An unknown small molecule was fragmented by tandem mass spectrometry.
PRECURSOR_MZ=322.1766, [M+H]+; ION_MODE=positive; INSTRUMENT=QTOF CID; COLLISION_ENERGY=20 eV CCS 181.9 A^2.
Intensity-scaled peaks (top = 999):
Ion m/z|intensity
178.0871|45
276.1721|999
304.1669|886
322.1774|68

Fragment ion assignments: 304.1669 C16H22N3O3+, 276.1721 C15H22N3O2+, 178.0871 C10H12NO2+
Formula: C16H23N3O4
Which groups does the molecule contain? amide; lactam; alcohol; pyridine; piperazine
Enter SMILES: CC(C)Cc1cc(C(=O)N2CCN(C)C(=O)C2CO)cc(O)n1
